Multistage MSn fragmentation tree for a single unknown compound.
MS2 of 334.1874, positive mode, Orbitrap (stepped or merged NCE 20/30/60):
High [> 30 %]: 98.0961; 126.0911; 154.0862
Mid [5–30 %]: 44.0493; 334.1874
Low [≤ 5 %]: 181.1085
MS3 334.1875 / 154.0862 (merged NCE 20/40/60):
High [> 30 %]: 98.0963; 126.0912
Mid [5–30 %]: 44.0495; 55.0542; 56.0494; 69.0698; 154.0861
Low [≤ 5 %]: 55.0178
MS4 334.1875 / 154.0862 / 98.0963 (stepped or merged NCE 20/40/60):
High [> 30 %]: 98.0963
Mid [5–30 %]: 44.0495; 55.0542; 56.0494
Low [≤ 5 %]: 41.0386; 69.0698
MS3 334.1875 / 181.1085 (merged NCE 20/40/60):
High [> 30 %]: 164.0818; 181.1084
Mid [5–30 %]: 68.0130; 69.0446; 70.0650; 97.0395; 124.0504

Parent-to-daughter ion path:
C16H24N5O3+, minus C8H12N4O gives C8H12NO2+, minus C2O2 gives C6H12N+
C16H24N5O3+, minus C8H11NO2 gives C8H13N4O+
Q: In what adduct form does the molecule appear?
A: [M+H]+
Q: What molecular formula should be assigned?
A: C16H23N5O3
Q: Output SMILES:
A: O=C(CN1CCCCCC1=O)NC1CCN(c2ncc[nH]c2=O)C1
